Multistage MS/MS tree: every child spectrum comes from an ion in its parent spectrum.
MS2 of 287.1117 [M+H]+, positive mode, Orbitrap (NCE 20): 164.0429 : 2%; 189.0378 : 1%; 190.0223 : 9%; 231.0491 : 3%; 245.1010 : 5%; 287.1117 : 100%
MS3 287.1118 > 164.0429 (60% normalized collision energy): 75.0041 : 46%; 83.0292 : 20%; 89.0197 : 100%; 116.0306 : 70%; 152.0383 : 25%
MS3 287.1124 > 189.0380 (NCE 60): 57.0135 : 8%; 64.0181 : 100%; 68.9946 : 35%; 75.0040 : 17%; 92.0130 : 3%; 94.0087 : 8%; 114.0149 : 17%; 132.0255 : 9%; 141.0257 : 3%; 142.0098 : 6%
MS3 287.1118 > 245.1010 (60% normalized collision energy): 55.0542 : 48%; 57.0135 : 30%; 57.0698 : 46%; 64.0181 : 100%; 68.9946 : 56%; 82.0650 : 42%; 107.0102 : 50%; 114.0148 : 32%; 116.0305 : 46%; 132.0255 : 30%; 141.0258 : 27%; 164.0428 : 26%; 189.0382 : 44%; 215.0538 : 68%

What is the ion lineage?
C12H14F3N4O+ -(C7H9NO)-> C5H5F3N3+
C12H14F3N4O+ -(C6H10O)-> C6H4F3N4+
C12H14F3N4O+ -(C2H2O)-> C10H12F3N4+
{"formula": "C12H13F3N4O", "smiles": "CCC(C)C1=NN(c2ccc(C(F)(F)F)nn2)C(=O)C1"}
